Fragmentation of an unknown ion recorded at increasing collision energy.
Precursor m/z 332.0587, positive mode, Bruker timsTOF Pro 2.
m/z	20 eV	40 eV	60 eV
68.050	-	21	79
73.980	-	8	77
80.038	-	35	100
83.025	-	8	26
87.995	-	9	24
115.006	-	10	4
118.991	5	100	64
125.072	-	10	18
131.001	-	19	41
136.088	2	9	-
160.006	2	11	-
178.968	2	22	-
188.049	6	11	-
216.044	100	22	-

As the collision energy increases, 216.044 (C7H10N3O3S+) gives way to 80.038 (C4H4N2+) as the dominant ion.
Which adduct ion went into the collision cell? [M+H]+. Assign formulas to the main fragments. 216.044 C7H10N3O3S+, 188.049 C6H10N3O2S+, 178.968 C4H4ClN2O2S+, 125.072 C6H9N2O+, 83.025 C3H3N2O+, 80.038 C4H4N2+, 68.050 C4H6N+. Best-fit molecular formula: C11H14ClN5O3S. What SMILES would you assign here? Cc1noc(C2CCN(S(=O)(=O)c3c(Cl)cnn3C)C2)n1.
